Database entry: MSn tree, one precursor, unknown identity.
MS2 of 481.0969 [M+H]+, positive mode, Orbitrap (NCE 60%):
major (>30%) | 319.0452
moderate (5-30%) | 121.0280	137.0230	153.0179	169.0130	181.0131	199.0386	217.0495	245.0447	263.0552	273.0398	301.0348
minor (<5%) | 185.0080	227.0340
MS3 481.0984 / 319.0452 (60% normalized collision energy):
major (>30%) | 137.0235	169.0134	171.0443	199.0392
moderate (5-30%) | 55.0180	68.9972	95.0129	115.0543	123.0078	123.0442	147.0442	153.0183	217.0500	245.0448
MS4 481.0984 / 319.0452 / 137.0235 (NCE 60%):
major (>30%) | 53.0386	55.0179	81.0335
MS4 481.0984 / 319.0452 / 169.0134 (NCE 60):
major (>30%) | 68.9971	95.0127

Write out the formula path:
C21H21O13+, minus C6H10O5 gives C15H11O8+
- Give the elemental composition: C21H20O13
- NP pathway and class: Shikimates and Phenylpropanoids; Flavonoids; Flavonols
- Putative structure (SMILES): O=c1c(O)c(-c2ccc(O)c(O)c2)oc2cc(OC3OC(CO)C(O)C(O)C3O)c(O)c(O)c12
- Chemical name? Quercetagitrin
- source_family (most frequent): Asteraceae
